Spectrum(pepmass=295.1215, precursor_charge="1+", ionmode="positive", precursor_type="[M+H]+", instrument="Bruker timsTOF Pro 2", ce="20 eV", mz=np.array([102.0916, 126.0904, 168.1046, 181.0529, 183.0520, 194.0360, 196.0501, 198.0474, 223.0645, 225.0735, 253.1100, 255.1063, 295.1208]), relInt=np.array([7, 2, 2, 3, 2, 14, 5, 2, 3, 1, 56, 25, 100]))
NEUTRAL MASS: 294.1135
FORMULA: C15H19ClN2O2
PRECURSOR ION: C15H20ClN2O2+
SMILES: CC1(CNC2CC(=O)N(c3ccccc3Cl)C2)COC1
